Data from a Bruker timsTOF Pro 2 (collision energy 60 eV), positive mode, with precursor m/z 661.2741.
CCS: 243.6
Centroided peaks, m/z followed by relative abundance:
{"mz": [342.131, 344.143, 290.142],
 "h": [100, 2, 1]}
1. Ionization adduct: [2M+Na]+
2. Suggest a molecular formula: C17H21NO5
3. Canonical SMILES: COc1ccc2c(CC(=O)N3CC(OC)CC3CO)coc2c1
